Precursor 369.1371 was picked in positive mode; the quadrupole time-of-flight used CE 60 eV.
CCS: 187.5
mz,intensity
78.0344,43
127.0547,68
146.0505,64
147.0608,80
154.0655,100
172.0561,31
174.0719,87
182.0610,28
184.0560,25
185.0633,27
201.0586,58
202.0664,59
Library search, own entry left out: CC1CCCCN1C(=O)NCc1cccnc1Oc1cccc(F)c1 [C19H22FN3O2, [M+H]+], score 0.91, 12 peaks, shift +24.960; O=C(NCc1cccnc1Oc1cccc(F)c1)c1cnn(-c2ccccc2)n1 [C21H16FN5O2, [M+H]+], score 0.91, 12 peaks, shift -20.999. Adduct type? [M+H]+. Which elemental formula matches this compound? C19H17FN4O3. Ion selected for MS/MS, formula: C19H18FN4O3+. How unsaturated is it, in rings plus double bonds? 13. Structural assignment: O=C(NCc1cccnc1Oc1cccc(F)c1)c1c(C)c(C)n[nH]c1=O. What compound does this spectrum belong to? N-{[2-(3-fluorophenoxy)pyridin-3-yl]methyl}-5,6-dimethyl-3-oxo-2,3-dihydropyridazine-4-carboxamide.
